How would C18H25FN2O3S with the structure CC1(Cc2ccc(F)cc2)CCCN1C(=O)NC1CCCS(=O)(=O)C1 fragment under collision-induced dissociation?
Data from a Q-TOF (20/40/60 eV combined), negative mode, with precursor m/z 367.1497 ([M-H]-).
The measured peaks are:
# major [>30%]
131.0170 235.1260 367.1513
# moderate [5-30%]
78.9865 93.0019 148.0437
# minor [<5%]
63.9632 77.9780
Collision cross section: 187.8
